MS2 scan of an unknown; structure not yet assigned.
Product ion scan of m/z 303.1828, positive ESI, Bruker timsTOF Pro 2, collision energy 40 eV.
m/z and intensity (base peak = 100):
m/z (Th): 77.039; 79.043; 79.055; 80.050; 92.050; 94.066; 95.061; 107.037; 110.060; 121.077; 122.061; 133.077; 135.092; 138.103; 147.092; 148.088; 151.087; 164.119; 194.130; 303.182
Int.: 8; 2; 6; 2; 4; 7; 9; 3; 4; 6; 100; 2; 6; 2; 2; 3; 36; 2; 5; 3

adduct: [M+H]+
formula: C16H22N4O2
smiles: COc1cccc(CN2CC(CO)C(c3cnn(C)c3)C2)n1
